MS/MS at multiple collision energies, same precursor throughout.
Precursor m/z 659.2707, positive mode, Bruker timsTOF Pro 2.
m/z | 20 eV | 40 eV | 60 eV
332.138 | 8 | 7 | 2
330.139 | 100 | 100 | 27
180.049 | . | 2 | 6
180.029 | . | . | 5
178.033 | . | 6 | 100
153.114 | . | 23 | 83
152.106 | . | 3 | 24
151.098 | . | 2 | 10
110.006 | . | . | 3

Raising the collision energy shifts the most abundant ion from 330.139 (C16H20N5OS+) to 178.033 (C9H8NOS+).
{"adduct": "[2M+H]+", "fragments": "330.139 C16H20N5OS+, 178.033 C9H8NOS+, 153.114 C7H13N4+", "formula": "C16H19N5OS", "smiles": "CCc1nnc2n1CCN(Cc1nc(-c3ccsc3)oc1C)C2", "name": "4-({3-ethyl-5H,6H,7H,8H-[1,2,4]triazolo[4,3-a]pyrazin-7-yl}methyl)-5-methyl-2-(thiophen-3-yl)-1,3-oxazole"}
